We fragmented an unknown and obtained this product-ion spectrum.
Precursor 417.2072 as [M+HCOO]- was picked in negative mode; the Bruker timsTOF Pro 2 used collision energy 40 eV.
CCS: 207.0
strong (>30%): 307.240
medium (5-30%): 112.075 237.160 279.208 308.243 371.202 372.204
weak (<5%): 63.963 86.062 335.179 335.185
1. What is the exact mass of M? 372.2083
2. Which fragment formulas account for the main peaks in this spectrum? 371.202 C18H31N2O4S-, 307.240 C18H31N2O2-, 279.208 C16H27N2O2-, 237.160 C13H21N2O2-, 112.075 C6H10NO-
3. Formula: C18H32N2O4S
4. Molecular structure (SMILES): CCCC(=O)NCC1CCC(CNC(=O)C2CCS(=O)(=O)CC2)CC1
